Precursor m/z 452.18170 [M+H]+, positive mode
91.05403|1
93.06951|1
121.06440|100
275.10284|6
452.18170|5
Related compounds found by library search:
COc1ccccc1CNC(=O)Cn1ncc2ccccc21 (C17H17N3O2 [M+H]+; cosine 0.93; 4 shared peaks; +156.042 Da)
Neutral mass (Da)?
451.1743
Give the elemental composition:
C24H25N3O6
Looking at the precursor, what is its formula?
C24H26N3O6+
Annotated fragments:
275.10284 C14H15N2O4+, 121.06440 C8H9O+
What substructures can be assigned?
ester; amide; methoxy; benzene ring
Top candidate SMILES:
CCOC(=O)c1nn(-c2ccc(C)cc2)c(=O)cc1OCC(=O)NCc1ccccc1OC
Instrument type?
Orbitrap ID-X
Energy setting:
NCE 20
